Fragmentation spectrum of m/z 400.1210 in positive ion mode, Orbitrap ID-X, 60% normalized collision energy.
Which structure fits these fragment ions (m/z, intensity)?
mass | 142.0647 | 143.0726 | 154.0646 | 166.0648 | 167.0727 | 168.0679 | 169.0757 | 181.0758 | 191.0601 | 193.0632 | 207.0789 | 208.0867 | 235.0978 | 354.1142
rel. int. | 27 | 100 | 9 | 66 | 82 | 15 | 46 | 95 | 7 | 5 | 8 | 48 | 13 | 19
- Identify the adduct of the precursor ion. [M+H]+
- What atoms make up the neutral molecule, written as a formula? C22H14FN5O2
- Any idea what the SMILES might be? O=C(O)c1ccc(-c2cnc3ncc(Cc4ccc5ncccc5c4)n3n2)cc1F
